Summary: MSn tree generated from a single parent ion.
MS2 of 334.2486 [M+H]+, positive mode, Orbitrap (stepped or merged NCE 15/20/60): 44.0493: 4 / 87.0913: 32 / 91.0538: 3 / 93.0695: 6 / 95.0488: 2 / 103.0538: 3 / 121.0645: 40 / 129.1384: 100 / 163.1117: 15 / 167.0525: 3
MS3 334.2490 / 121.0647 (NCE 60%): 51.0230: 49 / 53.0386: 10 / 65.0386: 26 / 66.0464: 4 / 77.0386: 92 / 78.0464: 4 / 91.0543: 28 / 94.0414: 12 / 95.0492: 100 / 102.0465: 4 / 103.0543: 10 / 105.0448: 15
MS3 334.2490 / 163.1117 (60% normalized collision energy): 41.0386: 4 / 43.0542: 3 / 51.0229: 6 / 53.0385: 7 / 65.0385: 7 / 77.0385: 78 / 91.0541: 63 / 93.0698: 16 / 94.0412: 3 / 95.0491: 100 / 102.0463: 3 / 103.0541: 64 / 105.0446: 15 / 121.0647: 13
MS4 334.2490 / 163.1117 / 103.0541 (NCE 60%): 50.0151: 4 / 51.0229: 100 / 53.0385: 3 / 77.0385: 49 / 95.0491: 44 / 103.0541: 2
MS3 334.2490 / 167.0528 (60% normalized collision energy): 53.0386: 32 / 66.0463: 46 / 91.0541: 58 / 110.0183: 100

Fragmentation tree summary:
C19H32N3O2+, minus C11H23N3O gives C8H9O+
C19H32N3O2+, minus C8H17N3O gives C11H15O+, minus C3H8O gives C8H7+
Question: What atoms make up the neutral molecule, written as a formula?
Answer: C19H31N3O2
Question: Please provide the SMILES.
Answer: CC(C)Oc1ccc(C(C)NC(=O)N2CCN(C(C)C)CC2)cc1
